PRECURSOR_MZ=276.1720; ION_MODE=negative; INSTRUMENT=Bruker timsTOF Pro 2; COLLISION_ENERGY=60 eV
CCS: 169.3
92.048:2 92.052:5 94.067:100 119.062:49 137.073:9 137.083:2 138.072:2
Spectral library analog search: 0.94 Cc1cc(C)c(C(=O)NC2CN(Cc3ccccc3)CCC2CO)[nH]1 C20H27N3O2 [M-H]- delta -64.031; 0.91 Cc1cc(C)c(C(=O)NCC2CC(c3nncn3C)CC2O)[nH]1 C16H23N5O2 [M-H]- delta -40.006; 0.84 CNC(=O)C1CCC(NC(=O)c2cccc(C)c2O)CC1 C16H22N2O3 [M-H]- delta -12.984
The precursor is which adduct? [M-H]-
Which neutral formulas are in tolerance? C15H23N3O2 (+0.9 ppm), C12H24FN3O3 (-3.2 ppm), C13H28NO3P (-5.1 ppm), C14H28ClNO2 (-5.7 ppm), C8H20FN9O (+6.5 ppm); 8 CHNOPSFCl formulas within 10 ppm
Anyone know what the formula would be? C15H23N3O2
Which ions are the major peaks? 137.073 C7H9N2O-, 119.062 C7H7N2-, 94.067 C6H8N-
In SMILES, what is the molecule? Cc1cc(C)c(C(=O)NC2(CC(N)=O)CCCCC2)[nH]1
